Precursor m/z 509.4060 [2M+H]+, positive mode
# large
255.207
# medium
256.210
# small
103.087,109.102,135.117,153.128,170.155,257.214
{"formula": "C14H26N2O2", "fragments": "255.207 C14H27N2O2+; 103.087 C4H11N2O+", "groups": "urea", "smiles": "CC(C)NC(=O)NC1CCC2(CCOCC2)CC1", "name": "1-{3-oxaspiro[5.5]undecan-9-yl}-3-(propan-2-yl)urea", "instrument": "Bruker timsTOF Pro 2", "collision_energy": "stepped 20/40/60 eV", "ccs": "246.7"}
